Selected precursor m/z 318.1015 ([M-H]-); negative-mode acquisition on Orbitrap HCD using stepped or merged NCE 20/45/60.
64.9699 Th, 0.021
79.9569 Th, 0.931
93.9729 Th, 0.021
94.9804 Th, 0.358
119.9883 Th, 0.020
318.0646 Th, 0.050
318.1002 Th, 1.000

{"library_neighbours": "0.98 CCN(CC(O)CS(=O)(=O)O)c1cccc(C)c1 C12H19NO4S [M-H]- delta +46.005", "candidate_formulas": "C13H21NO6S (-0.6 ppm), C8H20Cl2FN7O (-0.8 ppm), C14H14FN5O3 (+2.2 ppm), C11H21ClF3N3S (-2.8 ppm), C10H22FNO7S (-4.2 ppm); 25 CHNOPSFCl formulas within 5 ppm", "formula": "C13H21NO6S", "smiles": "CCN(CC(O)CS(=O)(=O)O)c1cc(OC)cc(OC)c1", "name": "DAOS"}
